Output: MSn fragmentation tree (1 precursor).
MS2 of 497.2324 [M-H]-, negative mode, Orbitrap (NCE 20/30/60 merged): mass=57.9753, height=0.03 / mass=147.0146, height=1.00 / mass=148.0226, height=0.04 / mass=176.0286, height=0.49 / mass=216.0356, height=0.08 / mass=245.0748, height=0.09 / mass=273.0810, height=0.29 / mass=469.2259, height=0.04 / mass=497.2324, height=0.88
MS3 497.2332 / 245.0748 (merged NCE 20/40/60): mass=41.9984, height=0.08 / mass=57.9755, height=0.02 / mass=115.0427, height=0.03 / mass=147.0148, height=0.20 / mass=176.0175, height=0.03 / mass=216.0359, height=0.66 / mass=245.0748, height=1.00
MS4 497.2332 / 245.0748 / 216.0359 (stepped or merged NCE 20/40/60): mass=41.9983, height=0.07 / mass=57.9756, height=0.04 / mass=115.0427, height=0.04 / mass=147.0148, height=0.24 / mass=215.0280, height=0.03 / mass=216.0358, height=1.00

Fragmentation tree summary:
C25H33N6O3S-, minus C12H20N4O2 gives C13H13N2OS-, minus C2H5 gives C11H8N2OS-
Q: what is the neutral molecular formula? C25H34N6O3S
Putative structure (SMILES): CNC(C)C(=O)NC(C(=O)N1CCCC1C(=O)Nc1snnc1-c1ccccc1)C1CCCCC1
